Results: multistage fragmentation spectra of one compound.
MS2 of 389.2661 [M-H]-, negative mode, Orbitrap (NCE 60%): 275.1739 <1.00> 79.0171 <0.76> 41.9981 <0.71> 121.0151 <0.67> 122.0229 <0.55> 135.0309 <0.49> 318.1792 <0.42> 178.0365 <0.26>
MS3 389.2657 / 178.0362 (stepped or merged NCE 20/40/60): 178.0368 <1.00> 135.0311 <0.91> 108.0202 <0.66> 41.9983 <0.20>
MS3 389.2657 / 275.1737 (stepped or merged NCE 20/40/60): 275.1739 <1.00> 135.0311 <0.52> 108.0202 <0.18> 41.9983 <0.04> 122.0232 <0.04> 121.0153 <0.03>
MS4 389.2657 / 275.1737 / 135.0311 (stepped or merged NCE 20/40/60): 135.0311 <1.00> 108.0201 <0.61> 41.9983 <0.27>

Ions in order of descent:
C20H33N6O2-, minus C14H29N gives C6H4N5O2-
C20H33N6O2-, minus C6H12NO gives C14H21N5O-, minus C9H18N gives C5H3N4O-
Question: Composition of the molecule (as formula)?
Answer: C20H34N6O2
Question: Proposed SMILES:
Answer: CCCC(C)Oc1nc(N)c2[nH]c(=O)n(CCCCCN3CCCCC3)c2n1
